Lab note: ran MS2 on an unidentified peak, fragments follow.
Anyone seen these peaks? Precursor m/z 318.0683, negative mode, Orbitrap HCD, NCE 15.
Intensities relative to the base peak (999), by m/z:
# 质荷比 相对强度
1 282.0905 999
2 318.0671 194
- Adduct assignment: [M+Cl]-
- Assigned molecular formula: C12H17N3O3S
- Predicted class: Prenol lipids / Monoterpenoids
- Elucidated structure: CC(C)c1ccc(C(=O)N=C(N)N)cc1S(C)(=O)=O
